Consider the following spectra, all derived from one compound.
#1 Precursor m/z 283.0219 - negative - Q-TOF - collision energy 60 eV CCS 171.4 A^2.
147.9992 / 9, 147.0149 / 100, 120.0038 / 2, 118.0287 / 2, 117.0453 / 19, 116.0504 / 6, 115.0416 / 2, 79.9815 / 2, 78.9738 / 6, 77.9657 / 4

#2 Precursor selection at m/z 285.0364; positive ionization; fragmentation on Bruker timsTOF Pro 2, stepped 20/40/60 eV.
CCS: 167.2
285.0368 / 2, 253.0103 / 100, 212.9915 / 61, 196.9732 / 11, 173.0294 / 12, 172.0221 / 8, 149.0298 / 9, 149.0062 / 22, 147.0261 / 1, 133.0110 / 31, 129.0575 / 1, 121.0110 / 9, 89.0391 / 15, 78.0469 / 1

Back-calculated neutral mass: 284.0292 from 283.0219 as [M-H]-; 284.0291 from 285.0364 as [M+H]+.
{"formula": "C11H12N2O3S2", "fragments": "from the [M+H]+ precursor, 253.0103 C10H9N2O2S2+, 172.0221 C10H6NS+", "smiles": "COCc1nc(-c2ccc(S(N)(=O)=O)cc2)cs1"}
